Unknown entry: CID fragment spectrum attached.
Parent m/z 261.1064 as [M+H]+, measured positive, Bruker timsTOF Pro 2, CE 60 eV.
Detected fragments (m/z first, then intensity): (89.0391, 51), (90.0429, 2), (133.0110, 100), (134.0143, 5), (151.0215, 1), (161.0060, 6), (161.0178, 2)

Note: [M+H]+ assumed; M = 261.1064 - 1.0073 = 260.0991 Da.
Taking C14H16N2OS from the 25 candidates at 10 ppm (+3.0 ppm error, RDBE 8).
Working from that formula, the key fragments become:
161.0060 C9H5OS+, loss of C5H12N2
133.0110 C8H5S+, loss of C6H12N2O
Proposed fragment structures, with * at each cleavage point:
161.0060 *C(=O)c1ccc2sccc2c1
133.0110 *c1ccc2sccc2c1
Answer: 1-(1-benzothiophene-5-carbonyl)piperidin-4-amine; C14H16N2OS; NC1CCN(C(=O)c2ccc3sccc3c2)CC1
